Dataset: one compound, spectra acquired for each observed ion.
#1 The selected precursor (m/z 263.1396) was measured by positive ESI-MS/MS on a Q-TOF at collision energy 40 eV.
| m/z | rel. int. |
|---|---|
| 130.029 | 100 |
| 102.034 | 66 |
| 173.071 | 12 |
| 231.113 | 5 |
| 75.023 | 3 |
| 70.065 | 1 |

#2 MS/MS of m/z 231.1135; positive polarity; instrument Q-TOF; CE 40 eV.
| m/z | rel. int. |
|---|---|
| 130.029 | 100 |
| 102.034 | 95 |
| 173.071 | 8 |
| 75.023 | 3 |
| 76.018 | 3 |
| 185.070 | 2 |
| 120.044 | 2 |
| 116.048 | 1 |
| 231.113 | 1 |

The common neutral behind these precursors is 262.1323 from 263.1396 as [M+H]+, 262.1324 from 231.1135 as [M+H-CH3OH]+.
Question: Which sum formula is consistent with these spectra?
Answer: C14H18N2O3
Question: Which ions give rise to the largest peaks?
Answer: from the [M+H]+ precursor, 231.113 C13H15N2O2+, 173.071 C10H9N2O+, 130.029 C8H4NO+, 102.034 C7H4N+
Question: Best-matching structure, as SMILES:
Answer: COCCN(CCOC)C(=O)c1cccc(C#N)c1
